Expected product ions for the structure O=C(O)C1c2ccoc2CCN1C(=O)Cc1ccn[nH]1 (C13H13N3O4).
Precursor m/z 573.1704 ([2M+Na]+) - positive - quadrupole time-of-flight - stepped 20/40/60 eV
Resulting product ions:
LARGE, above 30% of base peak: 298.0792 [C13H13N3NaO4+]
MEDIUM, 5-30%: 149.0328
CCS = 223.9
